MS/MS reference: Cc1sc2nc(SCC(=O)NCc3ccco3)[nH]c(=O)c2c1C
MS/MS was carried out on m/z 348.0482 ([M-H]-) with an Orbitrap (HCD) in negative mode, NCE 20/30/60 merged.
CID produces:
m/z | 41.9980 | 57.9751 | 121.0400 | 179.0274 | 194.0384 | 225.0157 | 274.0654 | 348.0483
Abundance | 6 | 9 | 10 | 7 | 33 | 9 | 100 | 17
